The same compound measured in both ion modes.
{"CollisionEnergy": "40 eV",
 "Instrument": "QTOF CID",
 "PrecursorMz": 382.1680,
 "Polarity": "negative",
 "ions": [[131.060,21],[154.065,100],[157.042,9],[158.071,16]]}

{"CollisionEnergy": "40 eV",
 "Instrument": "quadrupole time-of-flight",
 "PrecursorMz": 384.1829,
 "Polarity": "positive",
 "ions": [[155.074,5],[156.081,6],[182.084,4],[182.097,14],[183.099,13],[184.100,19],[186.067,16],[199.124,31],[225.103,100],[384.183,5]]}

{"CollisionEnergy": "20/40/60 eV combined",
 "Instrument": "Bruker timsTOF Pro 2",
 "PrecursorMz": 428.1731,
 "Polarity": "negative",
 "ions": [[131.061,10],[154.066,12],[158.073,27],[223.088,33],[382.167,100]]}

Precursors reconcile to 383.1753 from 382.1680 as [M-H]-, 383.1756 from 384.1829 as [M+H]+, 383.1749 from 428.1731 as [M+HCOO]-.
Q: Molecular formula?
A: C23H21N5O
Q: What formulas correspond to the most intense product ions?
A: from the [M-H]- precursor, 158.071 C9H8N3-, 154.065 C11H8N-, 131.060 C8H7N2-
Q: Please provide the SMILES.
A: c1(C(C)NC(=O)Nc2cnn(-c3ccccc3)c2)ccc(-c2ccncc2)cc1
Q: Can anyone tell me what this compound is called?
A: 3-(1-phenyl-1H-pyrazol-4-yl)-1-{1-[4-(pyridin-4-yl)phenyl]ethyl}urea
